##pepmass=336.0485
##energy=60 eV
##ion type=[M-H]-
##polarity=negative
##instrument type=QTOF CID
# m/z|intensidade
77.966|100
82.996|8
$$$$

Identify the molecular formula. C14H15N3O3S2. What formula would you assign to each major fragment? 82.996 C4H3S-; 77.966 NO2S-. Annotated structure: CN1CCN(C(=O)c2csc(S(N)(=O)=O)c2)c2ccccc21.
